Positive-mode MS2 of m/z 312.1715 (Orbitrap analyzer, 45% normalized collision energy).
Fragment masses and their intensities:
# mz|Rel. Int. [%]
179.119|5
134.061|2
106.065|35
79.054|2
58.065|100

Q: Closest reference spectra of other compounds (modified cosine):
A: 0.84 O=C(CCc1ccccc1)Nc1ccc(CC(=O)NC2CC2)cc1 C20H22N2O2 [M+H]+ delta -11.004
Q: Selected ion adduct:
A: [M]+
Q: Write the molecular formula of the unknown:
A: C18H22N3O2+
Q: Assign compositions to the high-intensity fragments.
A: 179.119 C10H15N2O+; 106.065 C7H8N+; 58.065 C3H8N+
Q: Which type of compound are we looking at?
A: Organic acids and derivatives > Carboxylic acids and derivatives > Amino acids, peptides, and analogues
Q: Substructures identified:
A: amide; quaternary ammonium; benzene ring
Q: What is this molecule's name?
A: Carcainium
Q: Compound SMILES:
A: C[N+](C)(CC(=O)Nc1ccccc1)CC(=O)Nc1ccccc1
